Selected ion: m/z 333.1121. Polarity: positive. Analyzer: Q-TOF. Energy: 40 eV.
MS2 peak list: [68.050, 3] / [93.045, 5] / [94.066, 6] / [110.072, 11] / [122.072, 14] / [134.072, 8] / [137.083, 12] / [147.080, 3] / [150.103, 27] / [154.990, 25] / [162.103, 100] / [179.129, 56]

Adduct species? [M+H]+. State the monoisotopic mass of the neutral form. 332.1040. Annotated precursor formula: C16H18ClN4O2+. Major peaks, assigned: 179.129 C9H15N4+, 162.103 C9H12N3+, 154.990 C7H4ClO2+, 150.103 C8H12N3+, 137.083 C6H9N4+, 134.072 C7H8N3+, 122.072 C6H8N3+, 110.072 C5H8N3+. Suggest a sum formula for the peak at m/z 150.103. C8H12N3+. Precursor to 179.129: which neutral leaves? C7H3ClO2. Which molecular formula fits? C16H17ClN4O2. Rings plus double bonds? 10. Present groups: amide, phenol, benzene ring, aryl chloride. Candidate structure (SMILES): C1CC1c1nnc(CNC(=O)c2cc(Cl)ccc2O)n1C1CC1.
